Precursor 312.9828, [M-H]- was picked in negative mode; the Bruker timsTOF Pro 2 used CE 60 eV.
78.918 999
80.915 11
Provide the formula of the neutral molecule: C11H11BrN2O4. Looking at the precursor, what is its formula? C11H10BrN2O4-. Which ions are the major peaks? 78.918 Br-. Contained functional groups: carboxylic acid; amide; pyridine; morpholine; aryl bromide. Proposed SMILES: O=C(O)C1CN(C(=O)c2ccncc2Br)CCO1.
